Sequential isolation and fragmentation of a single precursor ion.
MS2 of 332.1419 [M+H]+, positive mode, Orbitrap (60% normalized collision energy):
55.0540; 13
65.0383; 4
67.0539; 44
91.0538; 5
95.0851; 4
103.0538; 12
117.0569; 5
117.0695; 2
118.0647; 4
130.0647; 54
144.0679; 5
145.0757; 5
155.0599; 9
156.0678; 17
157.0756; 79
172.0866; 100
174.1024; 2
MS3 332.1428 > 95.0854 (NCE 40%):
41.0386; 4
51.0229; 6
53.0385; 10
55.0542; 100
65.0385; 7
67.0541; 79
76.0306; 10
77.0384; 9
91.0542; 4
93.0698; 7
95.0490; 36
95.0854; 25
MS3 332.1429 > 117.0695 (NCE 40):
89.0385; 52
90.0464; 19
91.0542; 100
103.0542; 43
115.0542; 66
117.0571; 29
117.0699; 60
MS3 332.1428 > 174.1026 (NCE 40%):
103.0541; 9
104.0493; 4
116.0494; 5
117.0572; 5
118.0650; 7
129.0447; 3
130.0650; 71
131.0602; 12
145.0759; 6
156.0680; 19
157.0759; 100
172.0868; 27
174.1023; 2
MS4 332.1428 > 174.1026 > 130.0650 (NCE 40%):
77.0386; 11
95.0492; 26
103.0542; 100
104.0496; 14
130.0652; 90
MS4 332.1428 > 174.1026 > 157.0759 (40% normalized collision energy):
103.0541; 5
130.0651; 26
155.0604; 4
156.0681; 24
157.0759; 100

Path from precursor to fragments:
C17H22N3O2S+ -(C10H11N3O2S)-> C7H11+
C17H22N3O2S+ -(C7H10O2S)-> C10H12N3+ -(CH4N2)-> C9H8N+
C17H22N3O2S+ -(C7H10O2S)-> C10H12N3+ -(H3N)-> C10H9N2+
Q: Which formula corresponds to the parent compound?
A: C17H21N3O2S
Q: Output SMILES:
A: O=S(=O)(CC1CC2(CC2)C1)NCc1ccccc1-n1ccnc1
